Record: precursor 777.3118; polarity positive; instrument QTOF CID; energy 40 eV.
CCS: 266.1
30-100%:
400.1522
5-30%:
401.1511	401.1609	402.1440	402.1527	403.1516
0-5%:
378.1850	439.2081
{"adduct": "[2M+Na]+", "neutral_mass": "377.1619", "formula": "C18H24ClN5O2"}
